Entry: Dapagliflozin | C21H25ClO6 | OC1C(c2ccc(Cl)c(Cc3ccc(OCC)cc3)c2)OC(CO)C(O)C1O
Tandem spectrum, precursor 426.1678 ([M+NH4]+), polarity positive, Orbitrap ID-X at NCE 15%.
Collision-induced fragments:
+++ (over 30%) at m/z 135.0809 [C9H11O+]; 313.1007 [C19H18ClO2+]; 355.1109 [C21H20ClO3+].
++ (5 to 30%) at m/z 167.0265 [C9H8ClO+]; 289.1006 [C17H18ClO2+]; 301.1007 [C18H18ClO2+]; 373.1236 [C21H22ClO4+]; 426.1708.
